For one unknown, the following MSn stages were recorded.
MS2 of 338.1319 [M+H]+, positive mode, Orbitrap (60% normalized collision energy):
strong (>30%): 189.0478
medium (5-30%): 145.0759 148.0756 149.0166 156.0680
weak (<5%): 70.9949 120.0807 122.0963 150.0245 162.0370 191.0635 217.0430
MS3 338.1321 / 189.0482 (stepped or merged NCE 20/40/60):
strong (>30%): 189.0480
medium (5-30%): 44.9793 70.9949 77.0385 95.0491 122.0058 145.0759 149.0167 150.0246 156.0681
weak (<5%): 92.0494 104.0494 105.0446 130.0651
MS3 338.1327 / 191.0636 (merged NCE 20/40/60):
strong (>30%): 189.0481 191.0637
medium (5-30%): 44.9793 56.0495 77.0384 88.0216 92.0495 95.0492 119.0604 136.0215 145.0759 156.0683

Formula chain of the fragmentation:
C19H20N3OS+, minus C9H11NO gives C10H9N2S+
C19H20N3OS+, minus C9H9NO gives C10H11N2S+
FORMULA: C19H19N3OS
SMILES: Cc1cccc(NC(=O)Cc2csc(Nc3ccccc3)n2)c1C
